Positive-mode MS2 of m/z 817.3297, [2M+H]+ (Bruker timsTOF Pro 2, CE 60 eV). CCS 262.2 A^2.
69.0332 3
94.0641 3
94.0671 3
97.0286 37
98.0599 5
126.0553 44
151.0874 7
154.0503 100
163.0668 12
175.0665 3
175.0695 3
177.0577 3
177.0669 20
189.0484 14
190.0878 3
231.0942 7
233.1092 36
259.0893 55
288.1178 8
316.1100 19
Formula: C22H21FN4O3
Rdbe: 14
Smiles: O=C(CNC(=O)C1CCOC1c1cnn(-c2ccccc2F)c1)Nc1ccccc1
